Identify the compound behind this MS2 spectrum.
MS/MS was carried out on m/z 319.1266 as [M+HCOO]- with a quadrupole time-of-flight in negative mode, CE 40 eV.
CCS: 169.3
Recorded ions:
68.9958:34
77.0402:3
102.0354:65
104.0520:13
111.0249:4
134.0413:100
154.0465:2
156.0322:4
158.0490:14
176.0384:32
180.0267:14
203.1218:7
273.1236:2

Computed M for [M+HCOO]-: 319.1266 - 44.9982 = 274.1284
Taking C13H17F3N2O from the 19 candidates at 10 ppm (-3.3 ppm error, RDBE 5).
Fragment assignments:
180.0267 C9H4F2NO-, loss of C5H14FNO2
134.0413 C8H5FN-, loss of C6H13F2NO3
102.0354 C7H4N-, loss of C7H14F3NO3
68.9958 CF3-, loss of C13H18N2O3
Fragment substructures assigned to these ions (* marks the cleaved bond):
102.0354 *NC(*)c1ccccc1
68.9958 *C(F)(F)F
Best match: 3-(butan-2-yl)-1-(2,2,2-trifluoro-1-phenylethyl)urea (C13H17F3N2O), SMILES CCC(C)NC(=O)NC(c1ccccc1)C(F)(F)F
